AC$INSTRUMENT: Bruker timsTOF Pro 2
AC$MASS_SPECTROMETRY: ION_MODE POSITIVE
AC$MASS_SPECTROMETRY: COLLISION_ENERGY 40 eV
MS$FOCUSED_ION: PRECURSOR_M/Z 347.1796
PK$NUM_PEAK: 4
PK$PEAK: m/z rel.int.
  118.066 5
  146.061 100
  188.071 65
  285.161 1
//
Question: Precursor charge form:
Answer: [M+H]+
Question: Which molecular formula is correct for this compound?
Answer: C19H26N2O2S
Question: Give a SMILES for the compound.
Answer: CCSC1CCCCN(C(=O)c2ccc3c(c2)CCN3C(C)=O)C1
